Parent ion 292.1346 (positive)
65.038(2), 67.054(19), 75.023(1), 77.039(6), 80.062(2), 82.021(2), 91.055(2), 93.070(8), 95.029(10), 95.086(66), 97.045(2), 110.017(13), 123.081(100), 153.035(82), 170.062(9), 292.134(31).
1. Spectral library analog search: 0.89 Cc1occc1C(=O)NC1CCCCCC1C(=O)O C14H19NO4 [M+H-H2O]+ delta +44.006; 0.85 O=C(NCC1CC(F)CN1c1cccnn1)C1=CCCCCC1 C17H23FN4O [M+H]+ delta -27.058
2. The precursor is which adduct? [M+H-NH3]+
3. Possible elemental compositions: C16H21FN2O3 (+0.8 ppm), C17H25O3P (-0.8 ppm), C14H26FO4P (-4.5 ppm), C14H18F2N6 (-7.2 ppm), C14H21ClN6 (+7.3 ppm); 26 CHNOPSFCl formulas within 10 ppm
4. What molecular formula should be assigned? C16H21FN2O3
5. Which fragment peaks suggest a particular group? 77.039 = phenyl
6. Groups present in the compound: amide; methoxy; benzene ring; aryl fluoride
7. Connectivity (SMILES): c1cc(OC)cc(F)c1C(=O)NC1CCCCCC1C(N)=O
8. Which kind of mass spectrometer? Bruker timsTOF Pro 2
9. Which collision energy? 20/40/60 eV combined
10. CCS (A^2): 162.8
